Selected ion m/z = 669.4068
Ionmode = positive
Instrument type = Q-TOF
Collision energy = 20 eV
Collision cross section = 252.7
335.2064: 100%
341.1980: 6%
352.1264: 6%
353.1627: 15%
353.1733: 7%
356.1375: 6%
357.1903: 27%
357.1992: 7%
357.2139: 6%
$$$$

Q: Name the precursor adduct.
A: [2M+H]+
Q: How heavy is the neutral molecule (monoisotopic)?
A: 334.2005
Q: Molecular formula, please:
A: C17H26N4O3
Q: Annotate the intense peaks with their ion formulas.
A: 335.2064 C17H27N4O3+
